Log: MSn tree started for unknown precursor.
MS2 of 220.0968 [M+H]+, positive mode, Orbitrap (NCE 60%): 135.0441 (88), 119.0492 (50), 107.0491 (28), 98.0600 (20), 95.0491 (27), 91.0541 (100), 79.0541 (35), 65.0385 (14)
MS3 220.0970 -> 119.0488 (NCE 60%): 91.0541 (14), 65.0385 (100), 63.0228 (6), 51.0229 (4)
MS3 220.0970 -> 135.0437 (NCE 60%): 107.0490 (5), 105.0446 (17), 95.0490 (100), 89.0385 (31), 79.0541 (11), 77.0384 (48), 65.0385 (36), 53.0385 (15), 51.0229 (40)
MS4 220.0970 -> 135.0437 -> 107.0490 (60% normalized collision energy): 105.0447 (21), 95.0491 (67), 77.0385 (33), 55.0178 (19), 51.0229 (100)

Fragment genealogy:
C12H14NO3+ -(C4H7NO2)-> C8H7O+
C12H14NO3+ -(C4H7NO)-> C8H7O2+ -(CO)-> C7H7O+
- Which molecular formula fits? C12H13NO3
- Deduced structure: O=C(O)c1cccc(CN2CCCC2=O)c1
